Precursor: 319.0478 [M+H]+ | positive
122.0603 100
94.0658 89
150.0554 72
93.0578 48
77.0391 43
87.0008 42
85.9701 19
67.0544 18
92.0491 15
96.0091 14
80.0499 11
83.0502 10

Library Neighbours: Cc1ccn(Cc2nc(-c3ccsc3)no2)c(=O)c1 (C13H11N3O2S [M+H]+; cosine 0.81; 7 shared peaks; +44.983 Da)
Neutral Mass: 318.0398
Candidate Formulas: C12H15Cl2F3O2 (+1.3 ppm), C13H7FN4O5 (+1.5 ppm), C11H9F3N4O2S (+2.2 ppm), C13H10N4O4S (-5.5 ppm); 86 CHNOPSFCl formulas within 10 ppm
Formula: C11H9F3N4O2S
Precursor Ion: C11H10F3N4O2S+
Smiles: O=C(Nc1nnc(C(F)(F)F)s1)c1coc(CC2CC2)n1
Instrument: Bruker timsTOF Pro 2
Collision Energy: 60 eV
Ccs: 167.1
